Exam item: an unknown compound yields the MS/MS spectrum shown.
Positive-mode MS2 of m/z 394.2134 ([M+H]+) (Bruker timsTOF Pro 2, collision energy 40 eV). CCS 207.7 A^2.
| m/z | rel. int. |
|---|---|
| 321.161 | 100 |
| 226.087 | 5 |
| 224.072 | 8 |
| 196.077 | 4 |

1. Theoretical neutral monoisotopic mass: 393.2052
2. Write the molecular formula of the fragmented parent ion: C23H28N3O3+
3. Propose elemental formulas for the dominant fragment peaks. 321.161 C20H21N2O2+; 226.087 C14H12NO2+; 224.072 C14H10NO2+
4. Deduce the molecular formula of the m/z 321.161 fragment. C20H21N2O2+
5. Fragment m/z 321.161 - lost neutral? C3H7NO
6. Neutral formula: C23H27N3O3
7. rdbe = 12
8. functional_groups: amide, benzene ring, pyridine
9. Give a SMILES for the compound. c1cc(-c2cncc(C(=O)NC3(C(=O)N(C)C)CCCCC3)c2)cc2c1OCC2
10. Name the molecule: 5-(2,3-dihydro-1-benzofuran-5-yl)-N-[1-(dimethylcarbamoyl)cyclohexyl]pyridine-3-carboxamide
